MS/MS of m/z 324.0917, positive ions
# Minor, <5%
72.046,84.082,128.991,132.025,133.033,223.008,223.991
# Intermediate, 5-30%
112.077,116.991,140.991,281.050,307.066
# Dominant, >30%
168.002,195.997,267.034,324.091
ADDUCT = [M+H]+
CANDIDATE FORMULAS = C15H15ClFN3O2 (+2.3 ppm), C12H19Cl2F4N (+4.2 ppm), C10H15F2N5O3S (-6.0 ppm), C12H15F2NO7 (+8.6 ppm); 66 CHNOPSFCl formulas within 10 ppm
FORMULA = C15H15ClFN3O2
FRAGMENTS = 307.066 C15H13ClFN2O2+; 281.050 C13H11ClFN2O2+; 267.034 C12H9ClFN2O2+; 195.997 C9H4ClFNO+; 168.002 C8H4ClFN+; 133.033 C8H4FN+; 132.025 C8H3FN+; 112.077 C6H10NO+
NEUTRAL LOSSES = H3N (ammonia) to 307.066
RDBE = 9
SMILES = CC1CNCCN1C(=O)c1cc(-c2cccc(Cl)c2F)no1
INSTRUMENT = Bruker timsTOF Pro 2
COLLISION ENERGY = stepped 20/40/60 eV
CCS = 187.2
